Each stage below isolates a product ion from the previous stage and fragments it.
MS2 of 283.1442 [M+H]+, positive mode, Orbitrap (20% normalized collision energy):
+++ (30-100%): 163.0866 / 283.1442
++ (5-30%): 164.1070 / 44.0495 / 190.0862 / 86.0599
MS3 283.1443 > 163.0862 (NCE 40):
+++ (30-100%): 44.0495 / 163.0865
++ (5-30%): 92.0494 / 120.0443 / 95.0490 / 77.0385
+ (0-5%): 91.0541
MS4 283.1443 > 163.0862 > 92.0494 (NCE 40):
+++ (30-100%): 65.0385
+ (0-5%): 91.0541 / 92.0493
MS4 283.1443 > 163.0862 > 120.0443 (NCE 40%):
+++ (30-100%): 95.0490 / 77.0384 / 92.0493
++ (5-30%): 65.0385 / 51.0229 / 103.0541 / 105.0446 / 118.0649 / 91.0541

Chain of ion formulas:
C17H19N2O2+ -(C8H8O)-> C9H11N2O+ -(C3H5NO)-> C6H6N+
C17H19N2O2+ -(C8H8O)-> C9H11N2O+ -(C2H5N)-> C7H6NO+
- Molecular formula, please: C17H18N2O2
- SMILES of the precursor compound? O=C(Nc1ccccc1)N1CCOCC1c1ccccc1
